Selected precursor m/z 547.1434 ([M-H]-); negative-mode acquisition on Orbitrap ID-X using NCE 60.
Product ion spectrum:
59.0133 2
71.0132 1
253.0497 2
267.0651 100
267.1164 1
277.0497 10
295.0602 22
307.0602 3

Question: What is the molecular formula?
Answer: C26H28O13
Question: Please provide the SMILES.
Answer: O=c1c(-c2ccc(O)cc2)coc2c(C3OC(COC4OCC(O)C(O)C4O)C(O)C(O)C3O)c(O)ccc12
Question: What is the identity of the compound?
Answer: Puerarin 6''-O-xyloside
Question: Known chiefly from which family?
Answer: Fabaceae
